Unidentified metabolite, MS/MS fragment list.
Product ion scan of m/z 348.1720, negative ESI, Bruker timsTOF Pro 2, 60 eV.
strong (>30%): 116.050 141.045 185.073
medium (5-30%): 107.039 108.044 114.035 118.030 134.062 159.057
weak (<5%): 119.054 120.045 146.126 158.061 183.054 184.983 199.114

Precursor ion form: [M-H]-. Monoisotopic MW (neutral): 349.1790. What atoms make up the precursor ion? C21H22N3O2-. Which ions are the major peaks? 185.073 C11H9N2O-, 141.045 C9H5N2-, 116.050 C8H6N-. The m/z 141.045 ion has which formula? C9H5N2-. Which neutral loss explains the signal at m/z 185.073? C10H13NO. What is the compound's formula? C21H23N3O2. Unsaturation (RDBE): 12. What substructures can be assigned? amide, methoxy, aniline nitrogen, benzene ring, indole, piperidine. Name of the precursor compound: N-[1-(2-methoxyphenyl)piperidin-4-yl]-1H-indole-7-carboxamide. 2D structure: COc1ccccc1N1CCC(NC(=O)c2cccc3cc[nH]c23)CC1.
